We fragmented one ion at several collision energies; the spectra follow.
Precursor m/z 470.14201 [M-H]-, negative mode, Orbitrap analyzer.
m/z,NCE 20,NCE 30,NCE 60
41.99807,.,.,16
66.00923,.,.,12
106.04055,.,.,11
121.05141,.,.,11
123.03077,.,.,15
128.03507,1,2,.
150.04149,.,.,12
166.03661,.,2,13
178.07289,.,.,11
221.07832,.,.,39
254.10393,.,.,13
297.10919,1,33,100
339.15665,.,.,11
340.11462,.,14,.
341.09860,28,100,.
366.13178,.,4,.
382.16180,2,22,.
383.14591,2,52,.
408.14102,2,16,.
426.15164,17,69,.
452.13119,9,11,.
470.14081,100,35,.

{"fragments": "452.13119 C20H18N7O6-; 426.15164 C19H20N7O5-; 408.14102 C19H18N7O4-; 383.14591 C18H19N6O4-; 382.16180 C18H20N7O3-; 341.09860 C15H13N6O4-; 178.07289 C7H8N5O-; 166.03661 C5H4N5O2-", "formula": "C20H21N7O7", "smiles": "Nc1nc(=O)c2c([nH]1)NCC1CN(c3ccc(C(=O)NC(CCC(=O)O)C(=O)O)cc3)C(=O)N21"}
